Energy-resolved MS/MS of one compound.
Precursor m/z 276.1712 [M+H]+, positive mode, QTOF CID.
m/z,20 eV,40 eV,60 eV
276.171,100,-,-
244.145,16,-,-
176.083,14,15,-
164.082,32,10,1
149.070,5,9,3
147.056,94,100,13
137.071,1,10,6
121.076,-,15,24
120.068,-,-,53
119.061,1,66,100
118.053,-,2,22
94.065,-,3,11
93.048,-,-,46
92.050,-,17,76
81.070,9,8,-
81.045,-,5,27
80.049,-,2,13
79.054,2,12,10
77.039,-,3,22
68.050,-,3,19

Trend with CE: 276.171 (C15H22N3O2+) dominant early, 119.061 (C7H7N2+) dominant late.
- Can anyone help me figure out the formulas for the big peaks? 244.145 C14H18N3O+, 176.083 C9H10N3O+, 164.082 C8H10N3O+, 147.056 C8H7N2O+, 121.076 C7H9N2+, 120.068 C7H8N2+, 119.061 C7H7N2+, 118.053 C7H6N2+
- Empirical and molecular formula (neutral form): C15H21N3O2
- What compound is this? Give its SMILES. C1CC1(CCNC(=O)c1cnc(C2CC2)nc1)COC
